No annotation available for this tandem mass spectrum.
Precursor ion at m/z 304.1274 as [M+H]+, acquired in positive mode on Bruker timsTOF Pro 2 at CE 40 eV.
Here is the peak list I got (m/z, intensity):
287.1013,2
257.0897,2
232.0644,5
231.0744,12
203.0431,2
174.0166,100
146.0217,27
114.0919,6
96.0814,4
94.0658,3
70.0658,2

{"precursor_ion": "C13H17F3N3O2+", "fragments": "232.0644 C12H9FN2O2+; 231.0744 C10H10F3N2O+; 174.0166 C7H3F3NO+; 146.0217 C6H3F3N+; 114.0919 C6H12NO+; 96.0814 C6H10N+", "formula": "C13H16F3N3O2", "rdbe": "6", "groups": "amide; primary amine; pyridine; trifluoromethyl", "smiles": "NCC1CN(C(=O)c2ccc(C(F)(F)F)nc2)CCCO1"}
